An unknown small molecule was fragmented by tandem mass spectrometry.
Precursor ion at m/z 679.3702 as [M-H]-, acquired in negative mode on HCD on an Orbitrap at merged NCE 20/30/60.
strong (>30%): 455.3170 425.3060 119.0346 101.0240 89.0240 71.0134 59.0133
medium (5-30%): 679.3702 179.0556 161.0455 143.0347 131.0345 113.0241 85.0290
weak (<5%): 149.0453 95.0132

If [M-H]- is correct, the neutral compound is 679.3702 + 1.0073 = 680.3775 Da.
Candidates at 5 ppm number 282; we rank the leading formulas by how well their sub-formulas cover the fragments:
C33H56F3N2O7P -0.4 ppm, 100%
C36H56O12 +0.4 ppm, 100%
C29H56N6O10S -0.6 ppm, 100%
C34H56ClF3N2O6 -0.6 ppm, 100%
Rather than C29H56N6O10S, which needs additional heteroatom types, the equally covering C36H56O12 is selected (+0.4 ppm, RDBE 9).
Peak-by-peak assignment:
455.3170 C29H43O4-, loss of C7H12O8
119.0346 C4H7O4-, loss of C32H48O8
89.0240 C3H5O3-, loss of C33H50O9
71.0134 C3H3O2-, loss of C33H52O10
59.0133 C2H3O2-, loss of C34H52O10; acetate or sugar cross-ring ion
On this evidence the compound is Tenuifolin (C36H56O12), SMILES CC1(C)CCC2(C(=O)O)CCC3(CO)C(=CCC4C5(C)CC(O)C(OC6OC(CO)C(O)C(O)C6O)C(C)(C(=O)O)C5CCC43C)C2C1.
Most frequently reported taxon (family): Polygalaceae
